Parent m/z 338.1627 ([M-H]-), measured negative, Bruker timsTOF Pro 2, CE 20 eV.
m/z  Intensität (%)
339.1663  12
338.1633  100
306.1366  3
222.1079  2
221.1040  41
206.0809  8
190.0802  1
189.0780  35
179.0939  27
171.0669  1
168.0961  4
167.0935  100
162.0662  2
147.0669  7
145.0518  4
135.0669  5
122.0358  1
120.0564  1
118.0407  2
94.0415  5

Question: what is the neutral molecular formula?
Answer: C18H21N5O2
Question: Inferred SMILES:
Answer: COC1CC(c2ncn[nH]2)N(Cc2cc(-c3ccc(C)cc3)no2)C1
